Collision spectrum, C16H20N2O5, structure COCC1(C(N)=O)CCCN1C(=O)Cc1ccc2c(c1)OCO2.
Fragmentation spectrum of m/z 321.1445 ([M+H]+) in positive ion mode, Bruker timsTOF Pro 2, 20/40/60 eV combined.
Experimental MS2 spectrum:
Big peaks [>30%]: 114.0919 [C6H12NO+] | Mid-size peaks [5-30%]: 77.0384 [C6H5+] 82.0656 [C5H8N+] 135.0444 [C8H7O2+] 276.1243 [C15H18NO4+] | Small peaks [<5%]: 85.0646 [C5H9O+] 159.1138 [C7H15N2O2+]
Ion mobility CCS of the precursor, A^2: 170.7
